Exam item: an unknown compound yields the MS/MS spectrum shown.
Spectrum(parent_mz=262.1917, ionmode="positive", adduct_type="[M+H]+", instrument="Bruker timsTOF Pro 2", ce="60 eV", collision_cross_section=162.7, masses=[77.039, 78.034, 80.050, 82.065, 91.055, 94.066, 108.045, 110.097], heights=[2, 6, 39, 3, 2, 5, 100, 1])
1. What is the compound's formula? C15H23N3O
2. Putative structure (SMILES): CN(C)C1CC(NC(=O)c2cccn2C)C12CCC2
